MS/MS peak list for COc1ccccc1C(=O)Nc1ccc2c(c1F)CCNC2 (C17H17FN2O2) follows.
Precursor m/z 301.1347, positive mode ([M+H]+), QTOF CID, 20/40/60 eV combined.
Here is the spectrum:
peaks = [
    (301.1361, 48, "C17H18FN2O2+"),
    (281.1294, 2, "C17H17N2O2+"),
    (272.1092, 9, "C16H15FNO2+"),
    (263.1190, 3),
    (135.0453, 100, "C8H7O2+"),
    (92.0268, 6),
    (77.0398, 14)
]
